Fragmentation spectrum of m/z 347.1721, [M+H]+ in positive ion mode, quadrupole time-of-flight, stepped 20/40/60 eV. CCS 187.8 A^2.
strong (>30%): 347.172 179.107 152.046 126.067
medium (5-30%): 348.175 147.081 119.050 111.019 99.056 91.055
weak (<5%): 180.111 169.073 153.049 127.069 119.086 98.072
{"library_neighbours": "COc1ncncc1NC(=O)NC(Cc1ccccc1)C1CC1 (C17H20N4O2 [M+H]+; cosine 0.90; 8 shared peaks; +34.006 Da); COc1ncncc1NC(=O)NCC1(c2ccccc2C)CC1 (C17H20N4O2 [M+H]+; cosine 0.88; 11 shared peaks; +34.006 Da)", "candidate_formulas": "C17H22N4O4 (+2.1 ppm), C13H29F2N2O2PS (-2.1 ppm), C11H24F2N4O6 (-4.5 ppm), C11H27ClN4O6 (+8.4 ppm); 54 CHNOPSFCl formulas within 10 ppm", "formula": "C17H22N4O4", "diagnostic_ions": "91.055 = benzyl/tropylium", "smiles": "c1cc(OCC)ccc1C(COC)NC(=O)Nc1cncnc1OC"}
